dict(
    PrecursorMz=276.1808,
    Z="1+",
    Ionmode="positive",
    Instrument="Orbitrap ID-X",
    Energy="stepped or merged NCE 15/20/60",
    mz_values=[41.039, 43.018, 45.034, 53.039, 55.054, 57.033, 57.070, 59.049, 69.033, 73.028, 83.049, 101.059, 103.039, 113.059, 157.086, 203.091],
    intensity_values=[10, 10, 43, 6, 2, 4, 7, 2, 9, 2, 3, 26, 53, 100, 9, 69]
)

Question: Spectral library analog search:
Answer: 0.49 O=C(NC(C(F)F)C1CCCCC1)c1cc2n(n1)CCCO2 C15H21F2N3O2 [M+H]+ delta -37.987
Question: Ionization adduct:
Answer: [M+NH4]+
Question: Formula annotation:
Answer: C13H22O5
Question: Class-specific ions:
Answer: 57.070 = butyl cation
Question: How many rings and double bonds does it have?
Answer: 3
Question: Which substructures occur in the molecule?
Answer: ester, alkyne
Question: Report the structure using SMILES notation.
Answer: C#CCOCCOCCOCC(=O)OC(C)(C)C
Question: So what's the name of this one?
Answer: PROPARGYL-PEG2-CH2CO2TBU
